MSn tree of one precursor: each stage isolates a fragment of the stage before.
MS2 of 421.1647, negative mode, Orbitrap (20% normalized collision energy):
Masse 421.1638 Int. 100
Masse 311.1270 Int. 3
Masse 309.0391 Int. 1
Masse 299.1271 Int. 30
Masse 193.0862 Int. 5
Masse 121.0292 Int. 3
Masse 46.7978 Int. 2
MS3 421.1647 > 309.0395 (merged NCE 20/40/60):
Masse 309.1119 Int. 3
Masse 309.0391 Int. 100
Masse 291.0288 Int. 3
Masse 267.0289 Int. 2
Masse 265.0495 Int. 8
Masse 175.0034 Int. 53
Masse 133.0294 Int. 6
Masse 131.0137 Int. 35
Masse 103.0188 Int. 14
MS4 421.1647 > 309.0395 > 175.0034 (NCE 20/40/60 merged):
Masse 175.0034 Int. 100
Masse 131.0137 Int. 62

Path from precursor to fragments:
C25H25O6- -(C8H16)-> C17H9O6-
What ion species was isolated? [M-H]-
Which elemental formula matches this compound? C25H26O6
Class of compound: Flavonoids / Flavones
Report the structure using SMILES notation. CC(C)=CCc1c(-c2ccc(O)cc2O)oc2c(CC=C(C)C)c(O)cc(O)c2c1=O
Chemical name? Mulberrin
